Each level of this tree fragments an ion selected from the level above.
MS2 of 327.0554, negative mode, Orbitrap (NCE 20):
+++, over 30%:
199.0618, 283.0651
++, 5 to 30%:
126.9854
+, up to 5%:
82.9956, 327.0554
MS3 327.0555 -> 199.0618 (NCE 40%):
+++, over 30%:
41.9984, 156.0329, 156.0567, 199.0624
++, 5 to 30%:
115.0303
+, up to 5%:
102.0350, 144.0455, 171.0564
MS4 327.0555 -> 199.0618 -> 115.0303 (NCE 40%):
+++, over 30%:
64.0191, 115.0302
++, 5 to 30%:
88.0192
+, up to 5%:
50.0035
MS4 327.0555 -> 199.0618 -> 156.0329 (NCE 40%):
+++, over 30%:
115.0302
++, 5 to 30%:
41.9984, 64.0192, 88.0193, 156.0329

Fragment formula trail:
C15H11N4O3S- -(C5H4O2S)-> C10H7N4O- -(CH3N2)-> C9H4N2O-
Which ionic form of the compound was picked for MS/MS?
[M-H]-
What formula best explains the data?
C15H12N4O3S
SMILES:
Cc1nc(-c2cccc(NC(=O)c3ccc(C(=O)O)s3)c2)n[nH]1
Substance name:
5-{[3-(5-methyl-1H-1,2,4-triazol-3-yl)phenyl]carbamoyl}thiophene-2-carboxylic acid
